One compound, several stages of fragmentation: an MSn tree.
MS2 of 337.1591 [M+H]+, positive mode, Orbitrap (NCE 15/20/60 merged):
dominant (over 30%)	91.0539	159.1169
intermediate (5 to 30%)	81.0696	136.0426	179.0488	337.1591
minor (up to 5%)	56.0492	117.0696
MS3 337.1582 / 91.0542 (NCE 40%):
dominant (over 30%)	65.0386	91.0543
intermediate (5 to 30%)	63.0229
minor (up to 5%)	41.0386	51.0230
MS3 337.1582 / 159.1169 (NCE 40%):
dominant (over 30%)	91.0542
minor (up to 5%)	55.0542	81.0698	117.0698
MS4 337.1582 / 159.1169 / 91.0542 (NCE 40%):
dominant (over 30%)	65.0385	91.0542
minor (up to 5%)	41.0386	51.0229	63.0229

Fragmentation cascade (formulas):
C17H25N2O3S+, minus C10H18N2O3S gives C7H7+
C17H25N2O3S+, minus C5H10N2O3S gives C12H15+, minus C5H8 gives C7H7+
FORMULA: C17H24N2O3S
SMILES: O=C(NC(c1ccccc1)C1CCCC1)N1CCS(=O)(=O)CC1
